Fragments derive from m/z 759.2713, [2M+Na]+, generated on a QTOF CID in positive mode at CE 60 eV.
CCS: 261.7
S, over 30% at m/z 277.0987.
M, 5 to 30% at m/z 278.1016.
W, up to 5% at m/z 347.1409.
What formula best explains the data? C17H24N2O5S.
